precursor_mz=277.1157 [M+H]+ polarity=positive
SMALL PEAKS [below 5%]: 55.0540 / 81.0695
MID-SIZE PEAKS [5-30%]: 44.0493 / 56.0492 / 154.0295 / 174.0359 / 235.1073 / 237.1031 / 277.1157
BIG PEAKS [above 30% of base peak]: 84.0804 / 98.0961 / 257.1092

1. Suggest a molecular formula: C12H15F3N2O2
2. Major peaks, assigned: 257.1092 C12H15F2N2O2+, 237.1031 C12H14FN2O2+, 174.0359 C7H6F2NO2+, 154.0295 C7H5FNO2+, 98.0961 C6H12N+, 84.0804 C5H10N+, 56.0492 C3H6N+, 44.0493 C2H6N+
3. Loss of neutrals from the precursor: FH (hydrogen fluoride) to 257.1092
4. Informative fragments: 84.0804 = tetrahydropyridinium (piperidine type)
5. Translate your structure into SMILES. O=C(O)c1cn(CC2CCCCN2)cc1C(F)(F)F
6. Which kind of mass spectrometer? Orbitrap ID-X
7. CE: NCE 20/30/60 merged
